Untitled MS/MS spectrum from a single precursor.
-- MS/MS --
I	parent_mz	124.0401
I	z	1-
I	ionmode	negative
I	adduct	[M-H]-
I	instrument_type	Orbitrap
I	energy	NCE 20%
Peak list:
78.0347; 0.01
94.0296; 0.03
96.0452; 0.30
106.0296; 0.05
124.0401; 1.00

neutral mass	125.0477
precursor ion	C6H6NO2-
fragments	106.0296 C6H4NO-; 96.0452 C5H6NO-
neutral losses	H2O (water) to 106.0296, CO (carbon monoxide) to 96.0452
formula	C6H7NO2
rdbe	4
class	Organoheterocyclic compounds > Pyridines and derivatives > Hydroxypyridines
np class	Alkaloids > Nicotinic acid alkaloids
groups	alcohol, pyridine
name	6-(hydroxymethyl)pyridin-3-ol
smiles	OCc1ccc(O)cn1
reported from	Codonopsis pilosula
